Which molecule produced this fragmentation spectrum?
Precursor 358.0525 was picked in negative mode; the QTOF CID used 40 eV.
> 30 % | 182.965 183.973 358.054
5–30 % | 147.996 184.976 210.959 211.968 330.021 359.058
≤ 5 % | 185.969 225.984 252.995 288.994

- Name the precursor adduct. [M-H]-
- Give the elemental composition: C18H15Cl2N3O
- Best-matching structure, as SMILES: O=C(c1cc2c(Cl)c(Cl)ccc2[nH]1)N1CCCC1c1ccncc1
